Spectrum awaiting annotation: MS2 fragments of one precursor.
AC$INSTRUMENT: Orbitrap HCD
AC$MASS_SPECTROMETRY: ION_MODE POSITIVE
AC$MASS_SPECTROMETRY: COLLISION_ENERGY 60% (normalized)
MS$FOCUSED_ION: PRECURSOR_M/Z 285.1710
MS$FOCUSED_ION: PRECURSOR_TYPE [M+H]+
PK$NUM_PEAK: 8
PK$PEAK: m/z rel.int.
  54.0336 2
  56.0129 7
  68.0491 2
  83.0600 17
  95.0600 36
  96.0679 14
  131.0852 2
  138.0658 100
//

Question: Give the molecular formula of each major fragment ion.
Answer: 138.0658 C6H8N3O+; 95.0600 C5H7N2+; 83.0600 C4H7N2+
Question: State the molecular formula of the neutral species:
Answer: C16H20N4O
Question: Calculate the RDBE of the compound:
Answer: 9
Question: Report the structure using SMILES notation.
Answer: Cn1cncc1CNC(=O)N1CCC(c2ccccc2)C1
